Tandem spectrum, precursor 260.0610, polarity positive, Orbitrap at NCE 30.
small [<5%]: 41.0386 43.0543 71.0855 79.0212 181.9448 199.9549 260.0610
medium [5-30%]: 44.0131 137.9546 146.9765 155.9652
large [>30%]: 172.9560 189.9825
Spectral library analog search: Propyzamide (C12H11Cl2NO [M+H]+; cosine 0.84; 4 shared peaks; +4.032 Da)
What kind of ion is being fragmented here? [M+H]+
Formula: C12H15Cl2NO
Class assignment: Benzenoids > Benzene and substituted derivatives > Benzoic acids and derivatives
Compound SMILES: CCCC(C)NC(=O)c1ccc(Cl)c(Cl)c1
